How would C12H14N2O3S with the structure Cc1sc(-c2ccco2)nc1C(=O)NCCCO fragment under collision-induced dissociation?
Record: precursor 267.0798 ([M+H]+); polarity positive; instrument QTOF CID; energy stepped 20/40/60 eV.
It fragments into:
dominant:
138.0378; 267.0807
intermediate:
123.0142; 137.0298; 166.0325; 192.0117
minor:
94.0293; 94.0658; 105.0576; 110.9902; 164.0168
